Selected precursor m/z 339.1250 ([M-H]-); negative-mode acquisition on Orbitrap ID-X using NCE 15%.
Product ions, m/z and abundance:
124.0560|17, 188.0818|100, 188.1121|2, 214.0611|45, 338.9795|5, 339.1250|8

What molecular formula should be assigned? C18H17FN4O2
Assigned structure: Cc1ccn2c(=O)c(NC(=O)Nc3ccc(C)c(F)c3)c(C)nc2c1
